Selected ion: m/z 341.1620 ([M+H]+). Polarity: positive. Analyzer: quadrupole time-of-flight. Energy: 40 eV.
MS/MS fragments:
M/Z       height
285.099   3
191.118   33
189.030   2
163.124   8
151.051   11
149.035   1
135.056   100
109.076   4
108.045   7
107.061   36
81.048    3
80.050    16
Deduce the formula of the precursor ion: C18H21N4O3+
m/z 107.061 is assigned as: C6H7N2+
Which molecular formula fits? C18H20N4O3
Rings/DBs: 11
What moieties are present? amide, benzene ring, pyrazole
Tentative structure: O=c1[nH]c2cc(NC(=O)c3cnn(CC(C)C)c3C3CC3)ccc2o1
